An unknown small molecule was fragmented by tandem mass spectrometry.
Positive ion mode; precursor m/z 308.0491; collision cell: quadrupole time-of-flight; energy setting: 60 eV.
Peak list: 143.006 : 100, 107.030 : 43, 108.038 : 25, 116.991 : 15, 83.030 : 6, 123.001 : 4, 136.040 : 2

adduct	[M+H]+
neutral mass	307.0411
precursor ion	C15H12ClFNO3+
fragments	143.006 C7H5ClF+, 108.038 C7H5F+, 107.030 C7H4F+
formula	C15H11ClFNO3
rdbe	10
groups	lactam, benzene ring, aryl fluoride, aryl chloride
smiles	O=C1COc2cccc(OCc3cccc(F)c3Cl)c2N1
